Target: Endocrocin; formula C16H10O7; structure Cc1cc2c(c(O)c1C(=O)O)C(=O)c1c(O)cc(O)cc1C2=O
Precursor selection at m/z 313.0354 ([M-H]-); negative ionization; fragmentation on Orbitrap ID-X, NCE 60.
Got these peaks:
225.0548 999 C14H9O3-
241.0496 423 C14H9O4-
197.0600 381 C13H9O2-
269.0442 253 C15H9O5-
181.0654 241
182.0367 238
210.0315 211 C13H6O3-
224.0470 196 C14H8O3-
213.0549 161 C13H9O3-
185.0601 153
180.0576 144
227.0340 133 C13H7O4-
